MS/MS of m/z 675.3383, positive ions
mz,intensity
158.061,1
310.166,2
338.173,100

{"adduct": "[2M+H]+", "neutral_mass": "337.1651", "formula": "C17H19N7O", "smiles": "CCc1nnc2n1CCN(C(=O)c1nnn(-c3ccccc3)c1C)C2", "instrument": "Bruker timsTOF Pro 2", "collision_energy": "40 eV", "ccs": "243.9"}
